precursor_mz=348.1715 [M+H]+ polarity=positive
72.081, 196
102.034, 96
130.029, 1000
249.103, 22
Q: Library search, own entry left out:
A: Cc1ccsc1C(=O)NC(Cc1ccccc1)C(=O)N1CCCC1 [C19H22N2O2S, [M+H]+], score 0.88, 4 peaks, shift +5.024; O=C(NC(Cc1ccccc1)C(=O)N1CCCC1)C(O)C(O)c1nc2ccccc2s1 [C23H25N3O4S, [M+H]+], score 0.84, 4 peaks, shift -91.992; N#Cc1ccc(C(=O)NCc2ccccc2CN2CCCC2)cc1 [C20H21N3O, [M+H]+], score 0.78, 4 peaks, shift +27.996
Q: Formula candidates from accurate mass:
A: C14H21N9S (+0.5 ppm), C21H21N3O2 (+2.4 ppm), C18H25ClF3N (+4.2 ppm), C14H26FN5S2 (+8.2 ppm), C14H26N3O5P (+9.3 ppm); 52 CHNOPSFCl formulas within 10 ppm
Q: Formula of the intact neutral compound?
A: C21H21N3O2
Q: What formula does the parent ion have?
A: C21H22N3O2+
Q: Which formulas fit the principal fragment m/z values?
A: 130.029 C8H4NO+, 102.034 C7H4N+, 72.081 C4H10N+
Q: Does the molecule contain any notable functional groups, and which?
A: amide; nitrile; benzene ring; pyrrolidine
Q: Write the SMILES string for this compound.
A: N#Cc1cccc(C(=O)NC(Cc2ccccc2)C(=O)N2CCCC2)c1
Q: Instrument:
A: Bruker timsTOF Pro 2
Q: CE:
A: 40 eV
Q: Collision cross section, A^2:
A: 255.6
